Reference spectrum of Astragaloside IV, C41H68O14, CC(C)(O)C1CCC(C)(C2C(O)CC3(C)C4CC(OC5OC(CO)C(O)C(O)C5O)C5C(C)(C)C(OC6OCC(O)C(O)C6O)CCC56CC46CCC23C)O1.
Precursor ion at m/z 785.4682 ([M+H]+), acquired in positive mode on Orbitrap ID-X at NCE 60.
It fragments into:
strong (>30%): 143.106 125.096 123.116 109.101 107.085 85.064 81.069 71.049
